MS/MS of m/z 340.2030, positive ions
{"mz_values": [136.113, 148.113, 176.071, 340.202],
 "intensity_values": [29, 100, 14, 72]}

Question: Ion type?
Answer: [M+H]+
Question: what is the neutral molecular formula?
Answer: C20H25N3O2
Question: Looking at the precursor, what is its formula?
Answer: C20H26N3O2+
Question: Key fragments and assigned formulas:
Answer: 176.071 C10H10NO2+, 148.113 C10H14N+, 136.113 C9H14N+
Question: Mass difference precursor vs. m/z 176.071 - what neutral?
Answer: C10H16N2
Question: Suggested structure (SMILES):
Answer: CCN(C)c1ccccc1CNC(=O)c1ccc(CNC(C)=O)cc1
Question: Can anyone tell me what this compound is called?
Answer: 4-(acetamidomethyl)-N-({2-[ethyl(methyl)amino]phenyl}methyl)benzamide
Question: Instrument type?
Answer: Bruker timsTOF Pro 2
Question: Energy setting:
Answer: 20 eV
Question: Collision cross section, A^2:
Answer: 190.6
